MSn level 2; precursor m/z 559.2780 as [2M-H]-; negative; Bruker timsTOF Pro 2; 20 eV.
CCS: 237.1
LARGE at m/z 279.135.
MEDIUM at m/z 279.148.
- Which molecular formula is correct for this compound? C14H20N2O4
- Assign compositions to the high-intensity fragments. 279.135 C14H19N2O4-
